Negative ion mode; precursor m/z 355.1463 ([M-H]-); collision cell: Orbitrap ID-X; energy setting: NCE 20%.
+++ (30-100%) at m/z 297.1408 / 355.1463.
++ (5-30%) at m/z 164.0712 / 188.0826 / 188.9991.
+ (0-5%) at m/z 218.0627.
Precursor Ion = C20H20FN2O3-
Formula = C20H21FN2O3
Rdbe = 11
Smiles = Cc1ccc(OCC(=O)NCC2CC(=O)N(c3ccc(F)cc3)C2)cc1
